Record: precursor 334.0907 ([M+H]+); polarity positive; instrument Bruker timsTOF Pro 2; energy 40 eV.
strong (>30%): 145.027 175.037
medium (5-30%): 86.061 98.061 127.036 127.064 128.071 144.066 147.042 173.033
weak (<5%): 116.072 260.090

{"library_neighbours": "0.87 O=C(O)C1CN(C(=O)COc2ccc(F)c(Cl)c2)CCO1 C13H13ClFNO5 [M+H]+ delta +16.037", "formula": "C14H14F3NO5", "rdbe": "7", "smiles": "O=C(COc1ccc(C(F)(F)F)cc1)N1CCOC(C(=O)O)C1"}
